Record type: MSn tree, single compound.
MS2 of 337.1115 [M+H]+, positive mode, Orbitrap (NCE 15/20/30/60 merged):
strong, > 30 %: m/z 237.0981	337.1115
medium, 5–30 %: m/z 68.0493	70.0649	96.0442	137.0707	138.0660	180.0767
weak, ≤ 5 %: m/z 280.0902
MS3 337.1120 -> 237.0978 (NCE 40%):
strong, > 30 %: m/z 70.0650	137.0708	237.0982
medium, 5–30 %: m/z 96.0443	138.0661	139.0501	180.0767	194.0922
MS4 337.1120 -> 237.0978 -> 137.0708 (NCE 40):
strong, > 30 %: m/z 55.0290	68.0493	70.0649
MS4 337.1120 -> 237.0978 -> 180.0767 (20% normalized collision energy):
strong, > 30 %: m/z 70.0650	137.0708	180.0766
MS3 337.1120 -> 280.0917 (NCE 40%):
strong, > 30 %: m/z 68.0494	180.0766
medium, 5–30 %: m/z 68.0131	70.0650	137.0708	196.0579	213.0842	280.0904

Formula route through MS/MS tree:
C12H16F3N4O4+ -(C2H3F3O)-> C10H13N4O3+ -(C2H3NO)-> C8H10N3O2+
formula	C12H15F3N4O4
smiles	C1C(NC(=O)OCC(F)(F)F)CCN1c1cc(=O)n(C)c(=O)[nH]1
